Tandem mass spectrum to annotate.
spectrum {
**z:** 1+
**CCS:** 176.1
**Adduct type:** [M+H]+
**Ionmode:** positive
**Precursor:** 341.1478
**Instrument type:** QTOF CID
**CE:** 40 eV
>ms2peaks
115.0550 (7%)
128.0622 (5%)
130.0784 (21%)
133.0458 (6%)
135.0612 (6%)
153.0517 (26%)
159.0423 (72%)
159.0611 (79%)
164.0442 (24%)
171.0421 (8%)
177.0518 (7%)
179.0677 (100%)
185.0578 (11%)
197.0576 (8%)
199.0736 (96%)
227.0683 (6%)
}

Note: [M+H]+ assumed; M = 341.1478 - 1.0073 = 340.1405 Da.
Taking C17H19F3N2O2 from the 62 candidates at 10 ppm (+1.9 ppm error, RDBE 8).
Fragment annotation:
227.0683 C12H10F3O+, loss of C5H10N2O
199.0736 C11H10F3+, loss of C6H10N2O2
197.0576 C11H8F3+, loss of C6H12N2O2
185.0578 C10H8F3+, loss of C7H12N2O2
171.0421 C9H6F3+, loss of C8H14N2O2
159.0423 C8H6F3+, loss of C9H14N2O2
128.0622 C10H8+, loss of C7H12F3N2O2
Annotated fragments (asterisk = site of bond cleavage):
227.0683 *C(=O)C1(Cc2ccc(C(F)(F)F)cc2)CC1
199.0736 *C1(Cc2ccc(C(F)(F)F)cc2)CC1
197.0576 *C1(Cc2ccc(C(F)(F)F)cc2)CC1
159.0423 *Cc1ccc(C(F)(F)F)cc1
Best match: CNC(=O)C1CN(C(=O)C2(Cc3ccc(C(F)(F)F)cc3)CC2)C1 [C17H19F3N2O2]
